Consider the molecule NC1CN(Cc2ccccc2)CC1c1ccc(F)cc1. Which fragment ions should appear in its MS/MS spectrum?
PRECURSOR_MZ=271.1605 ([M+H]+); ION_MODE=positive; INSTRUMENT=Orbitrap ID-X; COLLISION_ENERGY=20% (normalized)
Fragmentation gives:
<masses>91.0542 149.1074 254.1340 271.1607</masses>
<heights>59 4 47 100</heights>
